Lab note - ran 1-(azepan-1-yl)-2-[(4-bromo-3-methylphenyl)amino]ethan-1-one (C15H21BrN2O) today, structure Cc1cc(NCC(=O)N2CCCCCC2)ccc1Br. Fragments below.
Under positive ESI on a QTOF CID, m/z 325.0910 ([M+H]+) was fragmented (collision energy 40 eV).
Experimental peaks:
strong (>30%): 100.1125 [C6H14N+] 197.9919 [C8H9BrN+]
medium (5-30%): 118.0657 [C8H8N+] 119.0732 [C8H9N+]
weak (<5%): 91.0542 [C7H7+]
CCS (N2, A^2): 172.8
